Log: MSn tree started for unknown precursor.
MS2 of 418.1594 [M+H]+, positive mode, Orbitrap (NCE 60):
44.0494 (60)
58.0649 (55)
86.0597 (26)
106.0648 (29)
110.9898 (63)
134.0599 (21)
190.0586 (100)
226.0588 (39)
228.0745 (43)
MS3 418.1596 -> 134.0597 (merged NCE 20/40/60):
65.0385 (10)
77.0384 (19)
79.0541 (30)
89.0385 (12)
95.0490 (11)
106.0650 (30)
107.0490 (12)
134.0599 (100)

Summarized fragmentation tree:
C19H19F3N7O+ -(C11H11F3N6)-> C8H8NO+
Q: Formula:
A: C19H18F3N7O
Q: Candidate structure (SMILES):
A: O=C(Cn1nnc2ccccc21)N1CC2CN(c3nccc(C(F)(F)F)n3)CC2C1
